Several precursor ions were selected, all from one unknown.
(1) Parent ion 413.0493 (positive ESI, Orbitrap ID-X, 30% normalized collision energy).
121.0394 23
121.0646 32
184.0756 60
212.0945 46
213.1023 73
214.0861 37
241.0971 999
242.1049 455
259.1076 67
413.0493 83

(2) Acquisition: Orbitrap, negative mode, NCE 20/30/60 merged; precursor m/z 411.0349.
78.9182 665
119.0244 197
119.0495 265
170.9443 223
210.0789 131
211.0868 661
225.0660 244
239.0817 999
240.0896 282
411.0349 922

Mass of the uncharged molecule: 412.0420 from 413.0493 as [M+H]+; 412.0422 from 411.0349 as [M-H]-.
Formula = C20H17BrN2O3
Fragments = from the [M-H]- precursor, 240.0896 C14H12N2O2-, 239.0817 C14H11N2O2-, 211.0868 C13H11N2O-, 119.0495 C8H7O-, 78.9182 Br-
Smiles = COc1ccc(C(=O)Nc2cccnc2)cc1COc1ccccc1Br
